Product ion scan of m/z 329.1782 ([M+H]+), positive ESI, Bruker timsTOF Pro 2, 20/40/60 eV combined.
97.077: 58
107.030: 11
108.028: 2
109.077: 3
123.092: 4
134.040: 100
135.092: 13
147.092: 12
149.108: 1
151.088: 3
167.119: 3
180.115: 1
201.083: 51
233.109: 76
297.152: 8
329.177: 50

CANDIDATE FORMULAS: C8H22F2N10S (-2.6 ppm), C18H21FN4O (+3.0 ppm), C16H31Cl2FO (-8.2 ppm); 38 CHNOPSFCl formulas within 10 ppm
FORMULA: C18H21FN4O
SMILES: COC1CC(c2nc(C)c(C)[nH]2)N(Cc2cccc(C#N)c2F)C1
